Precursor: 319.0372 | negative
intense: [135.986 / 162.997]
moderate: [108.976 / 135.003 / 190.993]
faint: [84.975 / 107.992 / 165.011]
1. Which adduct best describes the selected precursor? [M-H]-
2. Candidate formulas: C12H11F3N2O3S (+0.7 ppm), C16H14FO2PS (+2.7 ppm), C9H10ClF5N4O (-5.8 ppm), C13H10FN4O3P (-9.3 ppm); 97 CHNOPSFCl formulas within 10 ppm
3. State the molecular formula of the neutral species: C12H11F3N2O3S
4. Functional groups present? amide; methoxy; benzene ring; thiazole; trifluoromethyl
5. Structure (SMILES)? COCC(=O)Nc1nc2ccc(OCC(F)(F)F)cc2s1
6. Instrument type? Bruker timsTOF Pro 2
7. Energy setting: 60 eV
8. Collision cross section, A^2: 169.8
